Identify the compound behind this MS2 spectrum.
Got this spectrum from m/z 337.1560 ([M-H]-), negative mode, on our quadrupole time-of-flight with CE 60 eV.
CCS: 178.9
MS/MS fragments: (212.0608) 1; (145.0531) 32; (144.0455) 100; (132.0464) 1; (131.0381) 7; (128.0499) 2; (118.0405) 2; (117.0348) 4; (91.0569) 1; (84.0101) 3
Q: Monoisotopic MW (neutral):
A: 338.1630
Q: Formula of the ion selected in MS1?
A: C20H21N2O3-
Q: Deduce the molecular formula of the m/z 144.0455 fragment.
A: C9H6NO-
Q: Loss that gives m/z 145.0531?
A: C11H14NO2
Q: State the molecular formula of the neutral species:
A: C20H22N2O3
Q: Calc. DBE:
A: 11
Q: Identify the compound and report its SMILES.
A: c1[nH]c2ccc(OC)cc2c1CC(=O)NCC(O)Cc1ccccc1
